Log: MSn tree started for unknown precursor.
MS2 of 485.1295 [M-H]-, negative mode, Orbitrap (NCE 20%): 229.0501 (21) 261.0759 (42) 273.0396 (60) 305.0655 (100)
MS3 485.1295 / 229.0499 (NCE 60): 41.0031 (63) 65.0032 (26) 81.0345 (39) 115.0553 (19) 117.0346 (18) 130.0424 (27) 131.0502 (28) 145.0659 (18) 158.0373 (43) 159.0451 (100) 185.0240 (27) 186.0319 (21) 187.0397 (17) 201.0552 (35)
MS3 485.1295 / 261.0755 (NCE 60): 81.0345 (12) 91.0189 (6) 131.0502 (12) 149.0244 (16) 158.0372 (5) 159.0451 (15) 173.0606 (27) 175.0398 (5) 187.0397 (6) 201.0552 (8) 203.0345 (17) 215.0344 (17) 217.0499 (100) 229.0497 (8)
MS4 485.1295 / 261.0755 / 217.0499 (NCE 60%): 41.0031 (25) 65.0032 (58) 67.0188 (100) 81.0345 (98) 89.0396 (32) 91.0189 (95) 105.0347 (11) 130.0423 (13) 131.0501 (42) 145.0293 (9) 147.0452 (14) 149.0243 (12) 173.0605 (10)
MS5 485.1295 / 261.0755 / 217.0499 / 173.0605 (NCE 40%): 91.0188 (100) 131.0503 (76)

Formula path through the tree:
C21H25O13-, minus C8H16O9 gives C13H9O4-
C21H25O13-, minus C7H12O8 gives C14H13O5-, minus C2H4O gives C12H9O4-, minus CO2 gives C11H9O2-
{"formula": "C21H26O13", "class": "Benzoxepines", "smiles": "c12cc3cc(C)oc(=O)c3c(O)c1C(OC(O)C(O)C(O)C(O)C(O)CO)CC(OC)C(=O)O2"}
